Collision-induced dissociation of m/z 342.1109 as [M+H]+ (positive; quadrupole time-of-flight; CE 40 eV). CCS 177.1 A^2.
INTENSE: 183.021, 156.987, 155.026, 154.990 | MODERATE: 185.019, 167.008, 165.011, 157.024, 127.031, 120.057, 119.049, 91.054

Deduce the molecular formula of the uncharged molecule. C16H20ClNO5
Compound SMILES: C(=O)(c1ccc(Cl)cc1OCC)N1CCC(COC)(C(=O)O)C1
